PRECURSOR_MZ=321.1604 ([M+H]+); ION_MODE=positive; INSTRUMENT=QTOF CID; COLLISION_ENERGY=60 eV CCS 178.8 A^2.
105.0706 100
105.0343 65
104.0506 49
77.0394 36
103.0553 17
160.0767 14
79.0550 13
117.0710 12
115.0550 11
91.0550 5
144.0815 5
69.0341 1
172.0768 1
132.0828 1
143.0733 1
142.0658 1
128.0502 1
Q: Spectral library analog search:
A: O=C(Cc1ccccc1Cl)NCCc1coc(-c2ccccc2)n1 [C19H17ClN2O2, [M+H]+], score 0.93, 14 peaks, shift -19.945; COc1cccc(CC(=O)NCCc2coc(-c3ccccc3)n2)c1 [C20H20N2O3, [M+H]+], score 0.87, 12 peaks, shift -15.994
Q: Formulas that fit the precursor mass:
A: C12H22ClFN6O (+1.1 ppm), C11H22FN6O2P (+1.7 ppm), C20H20N2O2 (+2.0 ppm), C10H18F2N8O2 (+3.3 ppm); 34 CHNOPSFCl formulas within 10 ppm
Q: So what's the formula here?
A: C20H20N2O2
Q: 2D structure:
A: Cc1ccccc1CC(=O)NCCc1coc(-c2ccccc2)n1
